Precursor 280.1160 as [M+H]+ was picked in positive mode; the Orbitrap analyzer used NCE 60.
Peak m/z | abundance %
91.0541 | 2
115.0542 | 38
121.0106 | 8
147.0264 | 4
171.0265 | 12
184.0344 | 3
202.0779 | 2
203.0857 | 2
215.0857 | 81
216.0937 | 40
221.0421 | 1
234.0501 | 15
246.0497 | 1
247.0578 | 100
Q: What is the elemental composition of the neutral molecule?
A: C18H17NS
Q: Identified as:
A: IFN alpha-IFNAR-IN-1
Q: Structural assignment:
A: S(c1ccccc1CNC)c1cccc2ccccc12
